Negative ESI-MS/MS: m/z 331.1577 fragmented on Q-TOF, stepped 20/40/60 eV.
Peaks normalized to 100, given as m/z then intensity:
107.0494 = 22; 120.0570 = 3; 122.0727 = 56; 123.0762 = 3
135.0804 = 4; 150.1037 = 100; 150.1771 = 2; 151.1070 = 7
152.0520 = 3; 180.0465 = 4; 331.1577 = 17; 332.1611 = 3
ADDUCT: [M-H]-
NEUTRAL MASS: 332.1649
FORMULA: C17H21FN4O2
SMILES: COc1cc(F)cc(CNC(=O)Nc2cc(C3CCC3)nn2C)c1
